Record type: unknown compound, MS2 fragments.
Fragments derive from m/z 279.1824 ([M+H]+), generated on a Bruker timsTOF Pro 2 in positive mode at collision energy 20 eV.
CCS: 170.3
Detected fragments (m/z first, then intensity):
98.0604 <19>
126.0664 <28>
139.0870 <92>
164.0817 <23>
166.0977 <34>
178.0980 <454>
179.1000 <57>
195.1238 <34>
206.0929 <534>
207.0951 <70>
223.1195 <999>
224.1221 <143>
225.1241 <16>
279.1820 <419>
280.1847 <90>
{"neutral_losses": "C4H8 (butene) to 223.1195", "formula": "C14H22N4O2", "groups": "lactam", "smiles": "CC(C)COc1cncc(NC2CCC(=O)N(C)C2)n1"}
